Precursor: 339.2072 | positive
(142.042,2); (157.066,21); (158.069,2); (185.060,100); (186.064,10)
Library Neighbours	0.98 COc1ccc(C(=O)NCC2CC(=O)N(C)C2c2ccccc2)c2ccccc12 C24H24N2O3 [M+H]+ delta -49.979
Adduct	[M+H]+
Candidate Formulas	C21H26N2O2 (+1.5 ppm), C11H24F2N8O2 (+2.6 ppm), C11H27FN8OS (-3.9 ppm), C18H27F5 (-10.0 ppm), C13H27FN4O5 (+10.0 ppm); 31 CHNOPSFCl formulas within 10 ppm
Formula	C21H26N2O2
Fragments	185.060 C12H9O2+; 157.066 C11H9O+
Smiles	COc1ccc2cc(C(=O)N3CCCC(C4CCNC4)C3)ccc2c1
Instrument	Bruker timsTOF Pro 2
Collision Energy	40 eV
Ccs	187.5
